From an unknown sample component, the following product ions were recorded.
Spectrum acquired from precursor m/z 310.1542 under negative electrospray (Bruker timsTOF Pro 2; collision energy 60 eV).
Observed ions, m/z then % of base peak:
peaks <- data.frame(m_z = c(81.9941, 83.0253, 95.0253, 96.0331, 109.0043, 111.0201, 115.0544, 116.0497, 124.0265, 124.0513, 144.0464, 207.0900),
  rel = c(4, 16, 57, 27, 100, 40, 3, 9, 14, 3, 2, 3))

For [M-H]- the neutral molecule weighs 310.1542 + 1.0073 = 311.1615.
formula_candidates=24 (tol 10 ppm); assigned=C18H21N3O2; error=-6.1 ppm; rdbe=10
Working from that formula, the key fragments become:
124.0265 C5H4N2O2-, loss of C13H16N
116.0497 C8H6N-, loss of C10H14N2O2
111.0201 C4H3N2O2-, loss of C14H17N
109.0043 C4HN2O2-, loss of C14H19N
96.0331 C4H4N2O-, loss of C14H16NO
95.0253 C4H3N2O-, loss of C14H17NO
83.0253 C3H3N2O-, loss of C15H17NO
Putative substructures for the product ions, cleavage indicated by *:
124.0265 *C(=O)Nc1conc1C
111.0201 *C(=O)Nc1conc1*
109.0043 *C(=O)Nc1conc1*
96.0331 *Nc1conc1C
Formula C18H21N3O2 - structure C1CCC2(C1)CN(C(=O)Nc1conc1C)C2c1ccccc1.
